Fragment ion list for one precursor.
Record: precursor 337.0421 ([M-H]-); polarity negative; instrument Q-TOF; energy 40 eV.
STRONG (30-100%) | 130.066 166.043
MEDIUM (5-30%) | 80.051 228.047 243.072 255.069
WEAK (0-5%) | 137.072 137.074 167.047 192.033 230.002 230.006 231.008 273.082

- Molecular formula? C15H15ClN2O3S
- Best-matching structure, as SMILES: Cc1[nH]ccc1C(=O)N(C)C1CS(=O)(=O)c2ccc(Cl)cc21
